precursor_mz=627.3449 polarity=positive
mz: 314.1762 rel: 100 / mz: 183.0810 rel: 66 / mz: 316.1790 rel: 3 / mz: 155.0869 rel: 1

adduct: [2M+H]+
neutral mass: 313.1678
formula: C19H23NO3
fragments: 314.1762 C19H24NO3+, 183.0810 C13H11O+
name: 1-(2,6-dimethylnaphthalene-1-carbonyl)-4-(hydroxymethyl)piperidin-4-ol
smiles: c12ccc(C)c(C(=O)N3CCC(O)(CO)CC3)c1ccc(C)c2
instrument: Bruker timsTOF Pro 2
collision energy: stepped 20/40/60 eV
ccs: 253.3
